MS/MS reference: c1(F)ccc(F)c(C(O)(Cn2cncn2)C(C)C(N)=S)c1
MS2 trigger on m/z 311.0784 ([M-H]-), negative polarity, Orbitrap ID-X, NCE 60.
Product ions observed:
222.047  18, 202.041  31,
119.030  18, 113.020  51 [C6H3F2-],
108.020  100 [C4H2N3O-], 93.014  16 [C6H2F-],
88.022  89 [C3H6NS-], 65.014  18 [C3HN2-]
